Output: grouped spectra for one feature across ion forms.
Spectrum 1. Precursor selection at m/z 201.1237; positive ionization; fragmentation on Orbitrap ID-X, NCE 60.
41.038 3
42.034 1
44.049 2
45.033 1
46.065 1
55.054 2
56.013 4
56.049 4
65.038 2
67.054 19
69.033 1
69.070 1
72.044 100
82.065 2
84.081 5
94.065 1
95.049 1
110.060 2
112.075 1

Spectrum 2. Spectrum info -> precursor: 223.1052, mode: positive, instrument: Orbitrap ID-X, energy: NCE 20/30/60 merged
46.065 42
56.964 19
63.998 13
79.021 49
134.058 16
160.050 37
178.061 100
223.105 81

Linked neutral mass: 200.1164 from 201.1237 as [M+H]+; 200.1160 from 223.1052 as [M+Na]+
Empirical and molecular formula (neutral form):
C9H16N2O3
MS2 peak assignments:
from the [M+H]+ precursor, 84.081 C5H10N+, 72.044 C3H6NO+, 67.054 C5H7+, 56.049 C3H6N+, 56.013 C2H2NO+
Give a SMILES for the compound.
CN(C)C(=O)N1CCC(C(=O)O)CC1
